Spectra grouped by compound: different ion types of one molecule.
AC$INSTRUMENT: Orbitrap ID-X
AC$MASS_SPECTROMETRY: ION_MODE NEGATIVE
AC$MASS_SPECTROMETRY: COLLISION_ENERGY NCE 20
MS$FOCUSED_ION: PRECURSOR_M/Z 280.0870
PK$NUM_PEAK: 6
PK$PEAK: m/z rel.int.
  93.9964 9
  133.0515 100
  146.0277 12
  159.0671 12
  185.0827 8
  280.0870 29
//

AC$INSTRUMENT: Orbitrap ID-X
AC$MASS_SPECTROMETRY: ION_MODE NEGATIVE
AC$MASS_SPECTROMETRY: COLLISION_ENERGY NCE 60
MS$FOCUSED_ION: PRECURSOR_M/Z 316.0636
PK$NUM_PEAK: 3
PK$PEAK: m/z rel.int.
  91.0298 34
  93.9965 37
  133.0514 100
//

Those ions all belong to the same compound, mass 281.0943 from 280.0870 as [M-H]-, 281.0942 from 316.0636 as [M+Cl]-.
formula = C11H15N5O2S
fragments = from the [M+Cl]- precursor, 133.0514 C6H5N4-, 93.9965 CH4NO2S-
smiles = CS(=O)(=O)NC1CC(Nc2ncnc3[nH]ccc23)C1
